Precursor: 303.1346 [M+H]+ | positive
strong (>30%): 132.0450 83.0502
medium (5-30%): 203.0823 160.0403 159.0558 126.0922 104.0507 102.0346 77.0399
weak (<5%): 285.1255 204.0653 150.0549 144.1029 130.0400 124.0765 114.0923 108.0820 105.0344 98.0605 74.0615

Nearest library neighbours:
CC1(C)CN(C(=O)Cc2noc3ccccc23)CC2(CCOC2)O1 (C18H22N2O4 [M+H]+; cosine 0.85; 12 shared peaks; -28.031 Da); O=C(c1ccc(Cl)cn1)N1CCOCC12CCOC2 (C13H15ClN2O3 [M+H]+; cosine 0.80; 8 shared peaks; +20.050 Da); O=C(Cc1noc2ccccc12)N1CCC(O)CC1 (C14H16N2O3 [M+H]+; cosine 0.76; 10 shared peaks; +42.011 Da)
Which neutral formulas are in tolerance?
C16H24ClFS (+0.6 ppm), C16H18N2O4 (+2.2 ppm), C14H23FN2S2 (-4.5 ppm), C12H24ClFO5 (-7.6 ppm), C15H21F2O2P (+8.6 ppm); 40 CHNOPSFCl formulas within 10 ppm
MolecularFormula:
C16H18N2O4
Give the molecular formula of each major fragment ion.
203.0823 C11H11N2O2+, 160.0403 C9H6NO2+, 159.0558 C9H7N2O+, 132.0450 C8H6NO+, 126.0922 C7H12NO+, 104.0507 C7H6N+, 83.0502 C5H7O+, 77.0399 C6H5+
Are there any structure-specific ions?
77.0399 = phenyl
Annotated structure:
O=C(Cc1noc2ccccc12)N1CCOC2(CCOC2)C1
Instrument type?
Bruker timsTOF Pro 2
CE:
40 eV
Collision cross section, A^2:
168.1
